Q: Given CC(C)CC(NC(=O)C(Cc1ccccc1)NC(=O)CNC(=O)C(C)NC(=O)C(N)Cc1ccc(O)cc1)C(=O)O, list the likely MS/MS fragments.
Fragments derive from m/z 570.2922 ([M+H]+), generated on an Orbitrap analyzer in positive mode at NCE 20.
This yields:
strong (>30%): 177.102 [C10H13N2O+] 205.097 [C11H13N2O2+] 235.108 [C12H15N2O3+] 279.171 [C15H23N2O3+] 292.130 [C14H18N3O4+] 336.193 [C17H26N3O4+] 411.204 [C22H27N4O4+]
medium (5-30%): 86.096 [C5H12N+] 120.081 [C8H10N+] 132.102 [C6H14NO2+] 136.076 [C8H10NO+] 207.113 [C11H15N2O2+] 276.135 [C14H18N3O3+] 318.182 [C17H24N3O3+] 439.199 [C23H27N4O5+] 570.295 [C29H40N5O7+]
